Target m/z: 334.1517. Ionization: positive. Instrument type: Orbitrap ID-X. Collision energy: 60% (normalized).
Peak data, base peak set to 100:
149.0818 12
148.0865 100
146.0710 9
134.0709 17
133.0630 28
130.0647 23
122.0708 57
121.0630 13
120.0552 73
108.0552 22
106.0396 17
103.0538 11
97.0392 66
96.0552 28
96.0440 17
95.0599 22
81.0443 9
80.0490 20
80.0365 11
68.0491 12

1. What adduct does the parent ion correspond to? [M+H]+
2. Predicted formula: C16H15N9
3. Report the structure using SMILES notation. c1cnc(N2CCN(c3nn4nnnc4c4ccccc34)CC2)nc1
4. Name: 2-(4-{[1,2,3,4]TETRAZOLO[5,1-A]PHTHALAZIN-6-YL}PIPERAZIN-1-YL)PYRIMIDINE
